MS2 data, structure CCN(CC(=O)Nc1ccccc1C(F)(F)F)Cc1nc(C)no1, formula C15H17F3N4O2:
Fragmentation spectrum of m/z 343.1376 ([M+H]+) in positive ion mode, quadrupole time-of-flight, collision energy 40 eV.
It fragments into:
{"peaks": [[154.047, 1.00], [174.053, 0.90], [90.072, 0.21], [259.105, 0.18], [69.045, 0.07], [127.036, 0.07], [154.098, 0.05], [134.040, 0.02]]}
